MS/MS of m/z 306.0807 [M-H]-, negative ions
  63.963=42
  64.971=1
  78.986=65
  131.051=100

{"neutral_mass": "307.0878", "candidate_formulas": "C15H17NO4S (+0.5 ppm), C8H14F5N5S (-3.4 ppm), C11H16F2N3O3P (-5.7 ppm), C6H16F3N7S2 (+6.2 ppm), C9H19F2NO6S (-7.0 ppm); 46 CHNOPSFCl formulas within 10 ppm", "formula": "C15H17NO4S", "smiles": "Cc1cccc2cc(C(=O)NC3(C)CCS(=O)(=O)C3)oc12", "name": "7-methyl-N-(3-methyl-1,1-dioxo-1lambda6-thiolan-3-yl)-1-benzofuran-2-carboxamide", "instrument": "Bruker timsTOF Pro 2", "collision_energy": "40 eV", "ccs": "174.9"}
